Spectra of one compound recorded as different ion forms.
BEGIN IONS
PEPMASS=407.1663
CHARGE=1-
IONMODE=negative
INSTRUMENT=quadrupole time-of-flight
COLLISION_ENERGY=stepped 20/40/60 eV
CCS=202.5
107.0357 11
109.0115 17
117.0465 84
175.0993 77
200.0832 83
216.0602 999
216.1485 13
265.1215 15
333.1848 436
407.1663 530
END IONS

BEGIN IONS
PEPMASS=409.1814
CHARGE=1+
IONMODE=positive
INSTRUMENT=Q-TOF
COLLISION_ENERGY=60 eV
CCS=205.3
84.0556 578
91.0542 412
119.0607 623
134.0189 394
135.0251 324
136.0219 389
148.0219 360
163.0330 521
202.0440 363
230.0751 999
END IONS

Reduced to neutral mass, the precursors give 408.1736 from 407.1663 as [M-H]-, 408.1741 from 409.1814 as [M+H]+.
formula: C21H24N6OS
fragments: from the [M+H]+ precursor, 230.0751 C12H12N3S+; 202.0440 C10H8N3S+; 119.0607 C7H7N2+; 84.0556 C3H6N3+
smiles: O=C(CSc1nc(C2CC2)n(-c2ccccc2)n1)Nc1ccnn1C1CCCC1
